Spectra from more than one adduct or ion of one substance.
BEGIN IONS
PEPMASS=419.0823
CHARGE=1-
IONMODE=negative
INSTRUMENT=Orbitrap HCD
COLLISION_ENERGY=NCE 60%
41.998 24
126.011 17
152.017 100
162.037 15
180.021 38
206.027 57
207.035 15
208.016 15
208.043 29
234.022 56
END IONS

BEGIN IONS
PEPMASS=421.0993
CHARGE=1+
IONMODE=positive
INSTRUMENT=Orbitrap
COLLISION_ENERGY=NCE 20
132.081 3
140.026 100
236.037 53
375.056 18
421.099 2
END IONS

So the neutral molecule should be 420.0896 from 419.0823 as [M-H]-, 420.0920 from 421.0993 as [M+H]+.
Formula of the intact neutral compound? C20H21ClN2O4S. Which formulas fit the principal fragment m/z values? from the [M+H]+ precursor, 375.056 C18H16ClN2O3S+; 236.037 C11H10NO3S+; 140.026 C7H7ClN+. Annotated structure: CCOC(=O)c1c(NC(=O)C2CC(=O)N(c3ccc(Cl)cc3)C2)sc(C)c1C.
